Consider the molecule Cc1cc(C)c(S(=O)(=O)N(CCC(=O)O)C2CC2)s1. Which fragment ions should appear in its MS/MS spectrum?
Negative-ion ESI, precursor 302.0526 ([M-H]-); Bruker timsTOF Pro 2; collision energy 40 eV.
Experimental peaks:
230.0321 → 37
174.9890 → 32
120.0125 → 5
117.9960 → 4
111.0274 → 100
110.0194 → 6
70.9963 → 3
64.9706 → 5
Collision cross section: 166.9
